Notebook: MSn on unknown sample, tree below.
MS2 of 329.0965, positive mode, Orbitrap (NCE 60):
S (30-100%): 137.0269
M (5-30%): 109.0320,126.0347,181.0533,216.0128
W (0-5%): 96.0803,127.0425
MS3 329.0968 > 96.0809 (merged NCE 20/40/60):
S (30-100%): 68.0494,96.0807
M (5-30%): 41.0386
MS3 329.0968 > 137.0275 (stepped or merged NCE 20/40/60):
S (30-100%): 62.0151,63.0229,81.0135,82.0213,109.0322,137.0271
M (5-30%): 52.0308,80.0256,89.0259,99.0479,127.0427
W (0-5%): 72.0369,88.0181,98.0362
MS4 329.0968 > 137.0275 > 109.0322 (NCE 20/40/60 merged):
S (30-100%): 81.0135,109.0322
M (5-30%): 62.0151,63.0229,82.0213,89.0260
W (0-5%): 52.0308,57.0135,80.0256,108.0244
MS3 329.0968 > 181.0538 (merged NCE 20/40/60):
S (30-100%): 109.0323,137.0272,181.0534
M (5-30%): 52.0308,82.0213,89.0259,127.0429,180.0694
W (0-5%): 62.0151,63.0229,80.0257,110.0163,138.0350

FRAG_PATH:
C14H18FN2O4S+ -(C8H8FNO4S)-> C6H10N+
- Which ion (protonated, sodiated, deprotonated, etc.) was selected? [M+H]+
- Suggest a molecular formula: C14H17FN2O4S
- Suggested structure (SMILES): CS(=O)(=O)Nc1cc(C(=O)N2CCOCC23CC3)ccc1F
